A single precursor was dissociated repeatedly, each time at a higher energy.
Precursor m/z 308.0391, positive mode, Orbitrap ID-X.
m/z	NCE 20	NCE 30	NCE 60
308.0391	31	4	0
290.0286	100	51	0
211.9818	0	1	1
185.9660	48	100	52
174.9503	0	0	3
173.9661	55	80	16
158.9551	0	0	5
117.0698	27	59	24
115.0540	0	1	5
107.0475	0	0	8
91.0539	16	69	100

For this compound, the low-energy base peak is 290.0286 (C13H13BrN3+) and the high-energy base peak is 91.0539 (C7H7+).
Adduct: [M+H]+
Fragments: 290.0286 C13H13BrN3+, 185.9660 C5H5BrN3+, 173.9661 C4H5BrN3+, 117.0698 C9H9+, 91.0539 C7H7+
Formula: C13H14BrN3O
Smiles: c1cccc(CC(O)CNc2ncc(Br)cn2)c1
